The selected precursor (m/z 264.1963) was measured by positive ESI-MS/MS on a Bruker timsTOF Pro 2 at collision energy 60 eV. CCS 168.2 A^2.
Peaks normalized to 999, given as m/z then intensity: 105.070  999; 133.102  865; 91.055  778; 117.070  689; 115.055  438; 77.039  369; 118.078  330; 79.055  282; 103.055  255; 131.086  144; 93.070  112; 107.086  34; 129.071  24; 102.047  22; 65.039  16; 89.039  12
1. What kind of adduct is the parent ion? [M+H]+
2. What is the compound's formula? C16H25NO2
3. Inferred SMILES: Cc1cc(C)c(CNCC2(O)CCOCC2)c(C)c1
4. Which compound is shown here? 4-({[(2,4,6-trimethylphenyl)methyl]amino}methyl)oxan-4-ol
